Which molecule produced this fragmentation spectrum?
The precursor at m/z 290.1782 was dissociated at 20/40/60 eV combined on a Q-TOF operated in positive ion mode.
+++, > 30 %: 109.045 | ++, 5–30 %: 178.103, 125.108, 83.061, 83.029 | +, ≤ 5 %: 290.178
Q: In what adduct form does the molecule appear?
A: [M+H]+
Q: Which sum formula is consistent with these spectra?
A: C15H20FN5
Q: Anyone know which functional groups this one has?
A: tertiary amine; benzene ring; aryl fluoride
Q: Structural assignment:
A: n1nnc(CN(Cc2ccc(F)cc2)C2CC2)n1CCC
